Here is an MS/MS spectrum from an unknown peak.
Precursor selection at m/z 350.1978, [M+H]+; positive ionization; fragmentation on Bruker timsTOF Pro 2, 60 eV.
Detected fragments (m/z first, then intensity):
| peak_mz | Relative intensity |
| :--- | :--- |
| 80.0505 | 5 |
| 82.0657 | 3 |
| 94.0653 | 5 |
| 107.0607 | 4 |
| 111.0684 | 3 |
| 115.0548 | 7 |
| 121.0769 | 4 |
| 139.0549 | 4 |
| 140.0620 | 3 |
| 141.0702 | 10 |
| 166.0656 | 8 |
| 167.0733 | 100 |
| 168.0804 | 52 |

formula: C20H23N5O
smiles: COC1CN(Cc2cccc(-c3cccnc3)c2)CC1c1cn(C)nn1
name: 3-(3-{[(3S,4S)-3-methoxy-4-(1-methyl-1H-1,2,3-triazol-4-yl)pyrrolidin-1-yl]methyl}phenyl)pyridine
